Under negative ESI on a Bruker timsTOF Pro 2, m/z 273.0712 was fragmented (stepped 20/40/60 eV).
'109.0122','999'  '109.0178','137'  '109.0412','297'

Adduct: [M-H]-
Formula: C14H14N2O2S
Rdbe: 9
Groups: amide; thioether; benzene ring; pyridine
Smiles: c1ccc(SC(C)C(=O)Nc2ncccc2O)cc1
